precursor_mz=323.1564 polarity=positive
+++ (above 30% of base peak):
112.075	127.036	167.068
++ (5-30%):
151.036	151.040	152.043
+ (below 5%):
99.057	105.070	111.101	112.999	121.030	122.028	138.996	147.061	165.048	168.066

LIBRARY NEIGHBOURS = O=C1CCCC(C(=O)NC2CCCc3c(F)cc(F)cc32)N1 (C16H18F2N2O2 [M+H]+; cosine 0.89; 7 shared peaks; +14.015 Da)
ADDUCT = [M+H]+
FORMULA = C17H20F2N2O2
FRAGMENTS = 167.068 C10H9F2+, 127.036 C7H5F2+, 112.075 C6H10NO+
SMILES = CN1C(=O)CCCC1C(=O)NC1CCCc2c(F)cc(F)cc21
NAME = N-[(1R)-5,7-difluoro-1,2,3,4-tetrahydronaphthalen-1-yl]-1-methyl-6-oxopiperidine-2-carboxamide
INSTRUMENT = Bruker timsTOF Pro 2
COLLISION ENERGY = 40 eV
CCS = 178.7
